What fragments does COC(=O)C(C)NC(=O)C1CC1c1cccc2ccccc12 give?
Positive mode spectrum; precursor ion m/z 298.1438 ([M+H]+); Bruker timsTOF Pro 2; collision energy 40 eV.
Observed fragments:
177.070  100 = C14H9+
167.086  69 = C13H11+
195.081  30 = C14H11O+
152.063  25 = C12H8+
176.063  20 = C14H8+
165.071  18 = C13H9+
166.078  10 = C13H10+
151.055  7 = C12H7+
